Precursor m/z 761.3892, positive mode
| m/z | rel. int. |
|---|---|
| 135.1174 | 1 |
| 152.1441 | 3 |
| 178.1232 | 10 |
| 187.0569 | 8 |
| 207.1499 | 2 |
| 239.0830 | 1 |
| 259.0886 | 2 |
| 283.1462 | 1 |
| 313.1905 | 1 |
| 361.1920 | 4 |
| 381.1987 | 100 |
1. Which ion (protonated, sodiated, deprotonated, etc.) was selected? [2M+H]+
2. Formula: C20H26F2N2O3
3. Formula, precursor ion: C40H53F4N4O6+
4. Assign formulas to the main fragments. 381.1987 C20H27F2N2O3+; 361.1920 C20H26FN2O3+; 187.0569 C9H9F2O2+; 178.1232 C11H16NO+; 152.1441 C10H18N+
5. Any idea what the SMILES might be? COc1ccc(CNC(=O)N2CC3(CC=CC3)C2C(C)C)cc1OC(F)F
6. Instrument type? Bruker timsTOF Pro 2
7. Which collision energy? 40 eV
8. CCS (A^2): 267.0
